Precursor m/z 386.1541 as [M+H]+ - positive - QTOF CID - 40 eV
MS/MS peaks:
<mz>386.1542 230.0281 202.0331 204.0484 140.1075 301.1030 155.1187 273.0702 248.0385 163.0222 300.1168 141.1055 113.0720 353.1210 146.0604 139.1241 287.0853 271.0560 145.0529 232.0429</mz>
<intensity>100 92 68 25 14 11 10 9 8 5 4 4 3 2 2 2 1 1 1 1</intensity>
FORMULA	C20H23N3O3S
NAME	4-[2-(2,3-dihydro-1-benzofuran-5-yl)-1,3-thiazole-5-carbonyl]-1-ethyl-3,3-dimethylpiperazin-2-one
SMILES	CCN1CCN(C(=O)c2cnc(-c3ccc4c(c3)CCO4)s2)C(C)(C)C1=O
